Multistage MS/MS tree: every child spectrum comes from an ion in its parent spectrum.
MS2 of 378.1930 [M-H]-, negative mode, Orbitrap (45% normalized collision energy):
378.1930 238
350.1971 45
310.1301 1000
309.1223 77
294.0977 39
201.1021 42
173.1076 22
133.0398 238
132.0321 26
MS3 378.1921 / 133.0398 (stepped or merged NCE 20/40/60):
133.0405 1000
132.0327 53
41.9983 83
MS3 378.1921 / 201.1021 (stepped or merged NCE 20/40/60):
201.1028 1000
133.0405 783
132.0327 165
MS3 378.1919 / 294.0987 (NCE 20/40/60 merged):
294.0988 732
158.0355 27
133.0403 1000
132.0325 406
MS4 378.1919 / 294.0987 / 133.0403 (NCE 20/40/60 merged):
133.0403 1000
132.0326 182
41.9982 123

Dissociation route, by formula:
C21H24N5O2-, minus C14H19N3O gives C7H5N2O-
C21H24N5O2-, minus C6H12 gives C15H12N5O2-, minus C8H7N3O gives C7H5N2O-
1. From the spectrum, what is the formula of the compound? C21H25N5O2
2. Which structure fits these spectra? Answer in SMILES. CN(C)c1cc(CNC(=O)c2ccc3c(c2)[nH]c(=O)n3C2CCCC2)ccn1
